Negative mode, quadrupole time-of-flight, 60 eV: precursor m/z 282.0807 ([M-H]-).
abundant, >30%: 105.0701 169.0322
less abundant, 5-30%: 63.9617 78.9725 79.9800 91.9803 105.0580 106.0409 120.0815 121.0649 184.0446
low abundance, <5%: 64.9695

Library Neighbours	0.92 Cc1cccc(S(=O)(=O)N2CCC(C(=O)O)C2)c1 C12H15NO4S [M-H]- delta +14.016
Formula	C13H17NO4S
Fragments	169.0322 C8H9O2S-, 105.0701 C8H9-, 91.9803 CH2NO2S-, 79.9800 H2NO2S-, 78.9725 HNO2S-, 63.9617 O2S-
Name	1-(3-ethylbenzenesulfonyl)pyrrolidine-3-carboxylic acid
Smiles	c1(S(=O)(=O)N2CCC(C(=O)O)C2)cccc(CC)c1
